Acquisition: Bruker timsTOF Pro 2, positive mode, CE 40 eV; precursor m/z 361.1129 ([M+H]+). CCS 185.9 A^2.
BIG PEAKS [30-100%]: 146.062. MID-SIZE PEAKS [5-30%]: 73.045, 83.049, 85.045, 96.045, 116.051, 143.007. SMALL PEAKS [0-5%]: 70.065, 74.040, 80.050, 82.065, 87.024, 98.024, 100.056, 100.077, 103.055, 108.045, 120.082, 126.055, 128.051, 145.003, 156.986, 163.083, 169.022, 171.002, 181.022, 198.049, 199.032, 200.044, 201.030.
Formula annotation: C16H19ClF2N2O3. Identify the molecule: rac-N-[(2R,3S)-2-(4-chloro-3-fluorophenyl)oxolan-3-yl]-3-fluoro-3-(hydroxymethyl)pyrrolidine-1-carboxamide. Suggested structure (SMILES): O=C(NC1CCOC1c1ccc(Cl)c(F)c1)N1CCC(F)(CO)C1.
